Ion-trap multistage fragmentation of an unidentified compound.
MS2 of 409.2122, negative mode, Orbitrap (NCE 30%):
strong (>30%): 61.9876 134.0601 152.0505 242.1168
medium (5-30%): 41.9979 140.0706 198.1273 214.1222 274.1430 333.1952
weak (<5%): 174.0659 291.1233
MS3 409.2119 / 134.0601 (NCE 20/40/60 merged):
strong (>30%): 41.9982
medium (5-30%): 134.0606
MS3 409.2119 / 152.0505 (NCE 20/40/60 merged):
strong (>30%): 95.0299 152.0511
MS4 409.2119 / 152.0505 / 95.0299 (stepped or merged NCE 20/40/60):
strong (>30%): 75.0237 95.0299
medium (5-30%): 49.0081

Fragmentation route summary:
C24H29N2O4-, minus C13H23NO4 gives C11H6N-
What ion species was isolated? [M-H]-
What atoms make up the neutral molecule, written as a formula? C24H30N2O4
Compound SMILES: COC(=O)C(CC(C)C)NC(=O)C(Cc1ccccc1)NC(=O)c1ccc(C)cc1
